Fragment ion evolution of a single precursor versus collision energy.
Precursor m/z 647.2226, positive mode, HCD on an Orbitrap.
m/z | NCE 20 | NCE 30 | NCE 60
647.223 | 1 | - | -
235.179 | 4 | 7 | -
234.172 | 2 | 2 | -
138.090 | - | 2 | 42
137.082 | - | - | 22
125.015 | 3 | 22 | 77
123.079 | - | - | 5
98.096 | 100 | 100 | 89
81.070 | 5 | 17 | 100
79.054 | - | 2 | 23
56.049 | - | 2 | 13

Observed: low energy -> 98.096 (C6H12N+) base peak; high energy -> 81.070 (C6H9+) base peak.
adduct	[M+H]+
formula	C30H39ClN6O4S2
smiles	CNc1nccc(CN(C2CCC(N)CC2)S(=O)(=O)c2ccc(S(=O)(=O)N(Cc3ccc(Cl)cc3)C3CCCC3)cc2)n1
name	Deltasonamide 2
